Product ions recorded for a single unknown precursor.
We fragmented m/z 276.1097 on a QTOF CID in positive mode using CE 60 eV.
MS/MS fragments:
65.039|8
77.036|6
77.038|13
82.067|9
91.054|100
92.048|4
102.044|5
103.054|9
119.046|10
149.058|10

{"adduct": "[M+H]+", "neutral_mass": "275.1018", "precursor_ion": "C12H14N5O3+", "fragments": "149.058 C9H9O2+, 103.054 C8H7+, 91.054 C7H7+, 77.038 C6H5+, 65.039 C5H5+", "diagnostic_ions": "91.054 = benzyl/tropylium; 77.038 = phenyl", "formula": "C12H13N5O3", "rdbe": "9", "groups": "amide; benzene ring", "smiles": "O=C(Cn1cnnn1)NCCc1ccc2c(c1)OCO2"}
